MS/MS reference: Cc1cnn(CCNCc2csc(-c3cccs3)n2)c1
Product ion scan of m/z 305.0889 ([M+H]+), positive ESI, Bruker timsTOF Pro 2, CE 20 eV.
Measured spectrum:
179.9942(100)
181.9904(9)
196.0906(4)
223.0364(51)
225.0331(6)
262.0473(23)
264.0432(3)
305.0896(62)
Ion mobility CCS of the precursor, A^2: 171.2
